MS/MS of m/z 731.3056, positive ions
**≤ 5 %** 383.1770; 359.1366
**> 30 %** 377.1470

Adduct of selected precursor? [2M+Na]+
Neutral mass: 354.1580
Q: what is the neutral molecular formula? C20H22N2O4
Instrument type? Bruker timsTOF Pro 2
Energy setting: 60 eV
Collision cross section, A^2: 268.4
